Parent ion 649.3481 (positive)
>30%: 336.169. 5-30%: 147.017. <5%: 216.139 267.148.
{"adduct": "[2M+Na]+", "neutral_mass": "313.1790", "formula": "C18H23N3O2", "smiles": "CC1(C)CCN(C(=O)NCc2ccon2)CC1c1ccccc1", "name": "4,4-dimethyl-N-[(1,2-oxazol-3-yl)methyl]-3-phenylpiperidine-1-carboxamide", "instrument": "Bruker timsTOF Pro 2", "collision_energy": "60 eV", "ccs": "249.3"}
